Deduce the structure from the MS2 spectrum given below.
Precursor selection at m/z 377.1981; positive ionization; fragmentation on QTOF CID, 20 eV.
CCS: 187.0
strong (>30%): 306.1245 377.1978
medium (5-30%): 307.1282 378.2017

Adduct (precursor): [M+H]+
What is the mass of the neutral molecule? 376.1899
Which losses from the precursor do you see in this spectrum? C4H9N (pyrrolidine) to 306.1245
Formula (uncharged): C22H24N4O2
What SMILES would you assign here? Cc1c(NCc2cc(=O)n3cccc(C)c3n2)cccc1C(=O)N1CCCC1
